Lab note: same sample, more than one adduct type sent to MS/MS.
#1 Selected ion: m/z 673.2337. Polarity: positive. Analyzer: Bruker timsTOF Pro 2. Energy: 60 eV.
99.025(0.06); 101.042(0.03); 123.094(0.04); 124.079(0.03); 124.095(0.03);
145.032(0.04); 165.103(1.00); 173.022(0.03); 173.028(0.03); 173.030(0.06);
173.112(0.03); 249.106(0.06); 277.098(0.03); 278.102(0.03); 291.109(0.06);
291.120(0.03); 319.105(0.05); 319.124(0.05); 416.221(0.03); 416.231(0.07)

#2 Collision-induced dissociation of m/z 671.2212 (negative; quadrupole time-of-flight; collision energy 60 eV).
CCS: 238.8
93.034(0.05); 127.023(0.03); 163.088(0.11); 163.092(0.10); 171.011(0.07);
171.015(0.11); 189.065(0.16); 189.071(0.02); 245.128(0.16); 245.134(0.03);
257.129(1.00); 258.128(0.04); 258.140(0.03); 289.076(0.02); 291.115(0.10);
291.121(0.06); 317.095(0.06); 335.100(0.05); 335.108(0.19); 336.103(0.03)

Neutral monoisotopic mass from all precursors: 336.1132 from 673.2337 as [2M+H]+; 336.1142 from 671.2212 as [2M-H]-.
- What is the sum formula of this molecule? C16H20N2O4S
- Determine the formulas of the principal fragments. from the [2M-H]- precursor, 257.129 C15H17N2O2-, 171.011 C7H7O3S-, 163.088 C9H11N2O-, 93.034 C6H5O-
- Proposed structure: c1(C)ccc(NC(=O)CC2(C(=O)O)CCSC2)cc1NC(C)=O
